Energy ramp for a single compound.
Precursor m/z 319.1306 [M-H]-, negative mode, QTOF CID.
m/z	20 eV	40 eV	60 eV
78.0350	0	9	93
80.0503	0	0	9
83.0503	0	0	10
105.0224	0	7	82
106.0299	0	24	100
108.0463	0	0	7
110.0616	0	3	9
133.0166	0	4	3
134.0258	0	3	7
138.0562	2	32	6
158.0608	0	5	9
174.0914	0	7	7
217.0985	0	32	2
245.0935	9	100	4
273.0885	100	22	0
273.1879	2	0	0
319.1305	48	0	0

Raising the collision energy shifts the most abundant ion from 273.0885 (C14H13N2O4-) to 106.0299 (C6H4NO-).
FRAGMENTS	273.0885 C14H13N2O4-; 245.0935 C13H13N2O3-; 217.0985 C12H13N2O2-; 138.0562 C7H8NO2-; 106.0299 C6H4NO-; 105.0224 C6H3NO-; 78.0350 C5H4N-
FORMULA	C16H20N2O5
NAME	ethyl 2-hydroxy-5-(7-oxoazepane-2-amido)benzoate
SMILES	CCOC(=O)c1cc(NC(=O)C2CCCCC(=O)N2)ccc1O
